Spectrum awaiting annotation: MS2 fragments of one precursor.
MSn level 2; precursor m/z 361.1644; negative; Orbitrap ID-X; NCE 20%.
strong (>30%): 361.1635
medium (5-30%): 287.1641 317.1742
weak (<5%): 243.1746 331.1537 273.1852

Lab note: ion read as [M-H]-, so M = 361.1644 + 1.0073 = 362.1717 Da.
How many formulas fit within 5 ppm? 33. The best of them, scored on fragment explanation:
C10H24F2N6O6 -2.4 ppm, 100%
C20H26O6 -3.5 ppm, 100%
C11H28FN4O6P -3.8 ppm, 100%
Fragment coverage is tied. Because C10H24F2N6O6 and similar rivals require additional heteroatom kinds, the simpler C20H26O6 is chosen (-3.5 ppm; RDBE 8).
Working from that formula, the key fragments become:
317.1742 C19H25O4-, loss of carbon dioxide (CO2)
287.1641 C18H23O3-, loss of C2H2O3
Class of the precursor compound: Lipids and lipid-like molecules > Prenol lipids > Terpene lactones
This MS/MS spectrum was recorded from CC1CCC23COC(=O)C2=CC(O)CC3C1(C)CCC1=CC(=O)OC1O, which has the formula C20H26O6.
